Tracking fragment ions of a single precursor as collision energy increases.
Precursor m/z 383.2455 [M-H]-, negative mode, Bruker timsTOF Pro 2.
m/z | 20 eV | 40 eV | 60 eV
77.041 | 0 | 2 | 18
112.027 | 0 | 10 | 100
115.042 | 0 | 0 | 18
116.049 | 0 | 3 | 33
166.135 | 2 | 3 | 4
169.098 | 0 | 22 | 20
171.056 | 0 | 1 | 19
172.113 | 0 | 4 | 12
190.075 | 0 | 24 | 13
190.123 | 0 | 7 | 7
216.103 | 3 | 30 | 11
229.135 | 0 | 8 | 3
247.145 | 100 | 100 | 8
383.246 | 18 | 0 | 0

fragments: 247.145 C14H19N2O2-, 216.103 C13H14NO2-, 190.075 C10H10N2O2-, 172.113 C12H14N-, 171.056 C10H7N2O-, 169.098 C8H13N2O2-, 116.049 C8H6N-, 115.042 C8H5N-
formula: C22H32N4O2
smiles: CC(C)(C)c1cc(CN(C)C(=O)C(NC(=O)c2ccccc2)C(C)CC)n[nH]1
